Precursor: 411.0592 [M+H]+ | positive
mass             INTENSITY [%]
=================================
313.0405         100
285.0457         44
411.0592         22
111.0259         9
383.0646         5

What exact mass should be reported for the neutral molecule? 410.0526
Which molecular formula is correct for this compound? C18H19ClN2O3S2
Give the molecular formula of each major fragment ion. 313.0405 C13H14ClN2O3S+; 285.0457 C12H14ClN2O2S+; 111.0259 C6H7S+
The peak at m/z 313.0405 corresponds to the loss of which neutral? C5H6S
Give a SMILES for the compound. O=C1CN(CCc2cccs2)C2CS(=O)(=O)CC2N1c1ccc(Cl)cc1
Instrument: Orbitrap ID-X
CE: NCE 15
